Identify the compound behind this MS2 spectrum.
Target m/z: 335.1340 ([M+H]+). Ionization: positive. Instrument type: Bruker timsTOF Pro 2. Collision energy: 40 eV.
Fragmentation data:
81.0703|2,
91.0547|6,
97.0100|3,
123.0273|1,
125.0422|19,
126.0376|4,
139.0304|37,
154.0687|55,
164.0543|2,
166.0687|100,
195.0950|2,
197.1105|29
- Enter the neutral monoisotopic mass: 334.1264
- What's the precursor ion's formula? C16H20FN4OS+
- Peak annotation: 166.0687 C9H12NS+, 154.0687 C8H12NS+, 139.0304 C6H4FN2O+
- What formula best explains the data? C16H19FN4OS
- Degrees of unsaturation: 9
- Title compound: 1-(3-fluoropyridin-4-yl)-3-methyl-3-[(2-methyl-4,5,6,7-tetrahydro-1,3-benzothiazol-4-yl)methyl]urea
- What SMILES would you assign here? Cc1nc2c(s1)CCCC2CN(C)C(=O)Nc1ccncc1F
